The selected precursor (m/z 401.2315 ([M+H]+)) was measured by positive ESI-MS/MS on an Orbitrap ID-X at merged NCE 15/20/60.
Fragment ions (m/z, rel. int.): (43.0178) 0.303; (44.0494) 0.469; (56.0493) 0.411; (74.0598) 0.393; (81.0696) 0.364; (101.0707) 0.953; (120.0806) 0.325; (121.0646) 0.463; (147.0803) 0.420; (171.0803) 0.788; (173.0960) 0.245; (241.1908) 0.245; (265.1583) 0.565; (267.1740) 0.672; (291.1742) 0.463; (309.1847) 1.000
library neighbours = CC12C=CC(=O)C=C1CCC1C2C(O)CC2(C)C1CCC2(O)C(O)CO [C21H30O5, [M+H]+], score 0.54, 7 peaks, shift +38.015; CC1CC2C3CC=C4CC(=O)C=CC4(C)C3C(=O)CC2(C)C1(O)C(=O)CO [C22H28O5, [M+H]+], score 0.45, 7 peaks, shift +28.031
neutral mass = 400.2250
candidate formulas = C24H32O5 (-1.9 ppm), C15H31F3N6OS (+2.5 ppm), C17H38ClN2O4P (-3.9 ppm), C20H28N6O3 (+4.8 ppm); 39 CHNOPSFCl formulas within 5 ppm
formula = C24H32O5
fragments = 309.1847 C21H25O2+, 291.1742 C21H23O+, 267.1740 C19H23O+, 265.1583 C19H21O+, 171.0803 C12H11O+, 147.0803 C10H11O+, 121.0646 C8H9O+, 81.0696 C6H9+
smiles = CCC(=O)OC1(C(C)=O)CCC2C3CCC4=CC(=O)C=CC4(C)C3C(O)CC21C
name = deprodone propionate
